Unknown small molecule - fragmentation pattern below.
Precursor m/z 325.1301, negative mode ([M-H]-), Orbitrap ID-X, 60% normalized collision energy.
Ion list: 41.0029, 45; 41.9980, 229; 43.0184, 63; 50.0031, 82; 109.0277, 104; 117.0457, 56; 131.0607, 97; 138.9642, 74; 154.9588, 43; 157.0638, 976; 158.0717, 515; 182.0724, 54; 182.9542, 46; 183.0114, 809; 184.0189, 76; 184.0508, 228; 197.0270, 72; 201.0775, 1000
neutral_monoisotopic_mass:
326.1379
Determine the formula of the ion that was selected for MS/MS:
C17H17N4O3-
Product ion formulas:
201.0775 C10H9N4O-; 184.0508 C10H6N3O-; 158.0717 C9H8N3-; 157.0638 C9H7N3-; 41.9980 CNO-
Annotate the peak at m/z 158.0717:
C9H8N3-
Going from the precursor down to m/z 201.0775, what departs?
C7H8O2
Diagnostic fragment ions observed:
41.9980 = cyanate
Elemental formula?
C17H18N4O3
What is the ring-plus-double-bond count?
11
Which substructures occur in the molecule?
amide; benzene ring; pyrazole
Canonical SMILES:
NC(=O)c1ccn(-c2ccc(NC(=O)C3CC4CCC3O4)cc2)n1
